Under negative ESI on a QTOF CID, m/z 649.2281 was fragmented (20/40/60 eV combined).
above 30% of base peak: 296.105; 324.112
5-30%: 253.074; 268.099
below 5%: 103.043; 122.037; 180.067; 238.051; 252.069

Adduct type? [2M-H]-. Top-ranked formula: C16H15N5O3. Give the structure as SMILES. COc1cc(OC)cc(C(=O)Nc2cccc(-c3nnn[nH]3)c2)c1. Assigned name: 3,5-dimethoxy-N-[3-(1H-1,2,3,4-tetrazol-5-yl)phenyl]benzamide.
